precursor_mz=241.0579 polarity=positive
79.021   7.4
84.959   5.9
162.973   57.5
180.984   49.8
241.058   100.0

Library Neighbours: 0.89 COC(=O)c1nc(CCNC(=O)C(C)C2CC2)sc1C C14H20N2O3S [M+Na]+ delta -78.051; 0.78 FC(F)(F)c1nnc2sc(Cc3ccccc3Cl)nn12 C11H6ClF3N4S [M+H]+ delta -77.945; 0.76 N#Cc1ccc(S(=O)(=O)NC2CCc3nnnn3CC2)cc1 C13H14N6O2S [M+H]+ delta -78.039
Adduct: [M+Na]+
Formula: C11H10N2O3
Instrument: Orbitrap ID-X
Collision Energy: 15% (normalized)
